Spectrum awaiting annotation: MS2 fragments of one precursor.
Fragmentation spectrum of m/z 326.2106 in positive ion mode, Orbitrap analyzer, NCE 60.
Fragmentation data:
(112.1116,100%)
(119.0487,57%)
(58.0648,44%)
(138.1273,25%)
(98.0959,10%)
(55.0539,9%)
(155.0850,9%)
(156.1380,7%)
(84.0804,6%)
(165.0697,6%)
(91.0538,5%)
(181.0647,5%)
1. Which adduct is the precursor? [M+H]+
2. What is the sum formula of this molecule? C21H27NO2
3. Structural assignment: O(CC(O)CN1CCCCCC1)c1ccccc1-c1ccccc1
